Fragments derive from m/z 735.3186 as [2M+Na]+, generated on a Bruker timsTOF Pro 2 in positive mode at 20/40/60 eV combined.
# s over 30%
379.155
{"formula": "C19H21FN4O2"}
